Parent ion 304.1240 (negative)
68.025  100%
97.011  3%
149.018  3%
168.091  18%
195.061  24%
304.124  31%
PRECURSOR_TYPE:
[M-H]-
So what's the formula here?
C14H19N5OS
Rings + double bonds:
8
Connectivity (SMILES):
CC(Cn1cncn1)NC(=O)NC1CCCc2sccc21
MS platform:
Bruker timsTOF Pro 2
CE:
stepped 20/40/60 eV
CCS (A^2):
174.1
